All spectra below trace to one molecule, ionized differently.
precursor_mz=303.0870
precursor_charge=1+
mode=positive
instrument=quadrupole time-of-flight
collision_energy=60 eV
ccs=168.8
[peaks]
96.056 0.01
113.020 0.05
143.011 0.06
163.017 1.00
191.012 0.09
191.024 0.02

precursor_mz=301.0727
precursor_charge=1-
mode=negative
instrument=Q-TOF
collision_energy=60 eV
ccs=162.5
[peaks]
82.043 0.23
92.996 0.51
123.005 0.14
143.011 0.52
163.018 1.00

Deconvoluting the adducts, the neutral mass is 302.0797 from 303.0870 as [M+H]+, 302.0800 from 301.0727 as [M-H]-.
1. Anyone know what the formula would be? C12H10F4N4O
2. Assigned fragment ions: from the [M-H]- precursor, 163.018 C7H3F4-, 143.011 C7H2F3-, 123.005 C7HF2-
3. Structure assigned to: 4-fluoro-N-[(5-methyl-1H-1,2,4-triazol-3-yl)methyl]-3-(trifluoromethyl)benzamide
4. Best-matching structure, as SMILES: Cc1nc(CNC(=O)c2ccc(F)c(C(F)(F)F)c2)n[nH]1
